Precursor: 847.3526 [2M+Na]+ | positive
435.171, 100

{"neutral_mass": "412.1810", "formula": "C20H26F2N2O5", "instrument": "Bruker timsTOF Pro 2", "collision_energy": "40 eV", "ccs": "271.5"}
